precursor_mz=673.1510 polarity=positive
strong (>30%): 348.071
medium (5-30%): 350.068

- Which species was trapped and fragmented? [2M+Na]+
- Predicted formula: C15H19NO3S2
- Which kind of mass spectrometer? Bruker timsTOF Pro 2
- Collision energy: 20 eV
- CCS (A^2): 243.2
